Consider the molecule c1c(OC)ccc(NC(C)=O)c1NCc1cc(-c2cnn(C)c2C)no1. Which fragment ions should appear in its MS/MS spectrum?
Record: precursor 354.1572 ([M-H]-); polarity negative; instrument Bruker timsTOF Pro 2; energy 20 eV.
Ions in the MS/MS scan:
#m/e	Height
137.0722	0.05
147.0571	0.08
161.0718	0.02
173.0720	0.04
175.0521	0.03
175.0760	0.02
176.0591	0.12
179.0828	0.16
191.0831	1.00
233.0918	0.02
312.1471	0.13
354.1573	0.39
CCS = 200.1
